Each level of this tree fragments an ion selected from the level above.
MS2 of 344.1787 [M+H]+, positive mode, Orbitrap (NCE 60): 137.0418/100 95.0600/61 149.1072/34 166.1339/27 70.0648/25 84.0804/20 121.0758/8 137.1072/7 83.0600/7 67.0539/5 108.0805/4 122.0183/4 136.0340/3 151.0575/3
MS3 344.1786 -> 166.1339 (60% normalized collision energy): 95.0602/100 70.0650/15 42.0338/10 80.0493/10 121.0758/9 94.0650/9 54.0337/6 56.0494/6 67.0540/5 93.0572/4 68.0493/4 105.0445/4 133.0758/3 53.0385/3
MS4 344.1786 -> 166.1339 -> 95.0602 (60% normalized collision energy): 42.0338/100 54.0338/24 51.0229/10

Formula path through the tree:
C19H26N3OS+ -(C10H10OS)-> C9H16N3+ -(C4H9N)-> C5H7N2+
1. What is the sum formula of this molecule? C19H25N3OS
2. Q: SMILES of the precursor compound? CSc1ccc(CCC(=O)N2CCCC(c3cnn(C)c3)C2)cc1
